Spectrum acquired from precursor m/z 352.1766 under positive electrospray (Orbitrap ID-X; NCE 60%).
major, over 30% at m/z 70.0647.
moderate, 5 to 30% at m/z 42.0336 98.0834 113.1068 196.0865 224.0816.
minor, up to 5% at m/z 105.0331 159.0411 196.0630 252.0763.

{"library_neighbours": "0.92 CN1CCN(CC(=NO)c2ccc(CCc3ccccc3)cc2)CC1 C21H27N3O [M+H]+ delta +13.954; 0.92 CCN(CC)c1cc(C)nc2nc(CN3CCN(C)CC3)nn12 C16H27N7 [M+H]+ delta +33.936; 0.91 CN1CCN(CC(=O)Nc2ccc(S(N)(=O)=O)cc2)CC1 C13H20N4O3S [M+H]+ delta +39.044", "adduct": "[M+H]+", "candidate_formulas": "C19H21N5O2 (-0.6 ppm), C16H25ClF3N3 (+1.2 ppm), C12H26F4N3O2P (-1.6 ppm), C13H26ClF4N3O (-2.1 ppm), C18H25NO6 (+3.2 ppm); 19 CHNOPSFCl formulas within 5 ppm", "formula": "C19H21N5O2", "class": "Benzodiazepines / 1,4-benzodiazepines", "groups": "amide; lactam; tertiary amine; benzene ring; pyridine; piperazine", "smiles": "CN1CCN(CC(=O)N2c3ccccc3C(=O)Nc3cccnc32)CC1", "name": "pirenzepine"}
